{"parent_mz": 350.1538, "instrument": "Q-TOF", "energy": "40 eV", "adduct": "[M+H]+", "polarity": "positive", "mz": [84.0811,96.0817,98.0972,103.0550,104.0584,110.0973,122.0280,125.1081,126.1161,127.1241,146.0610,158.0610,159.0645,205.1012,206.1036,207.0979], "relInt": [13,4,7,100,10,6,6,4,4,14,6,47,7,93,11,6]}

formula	C17H23N3O3S
smiles	CS(=O)(=O)NCC1CCCCN1Cc1ncc(-c2ccccc2)o1
